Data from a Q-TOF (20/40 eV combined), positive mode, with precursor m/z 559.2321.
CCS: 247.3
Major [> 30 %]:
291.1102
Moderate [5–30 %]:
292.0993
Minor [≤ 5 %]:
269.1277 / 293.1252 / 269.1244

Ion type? [2M+Na]+. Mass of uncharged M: 268.1212. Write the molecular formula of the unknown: C16H16N2O2. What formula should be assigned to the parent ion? C32H32N4NaO4+.
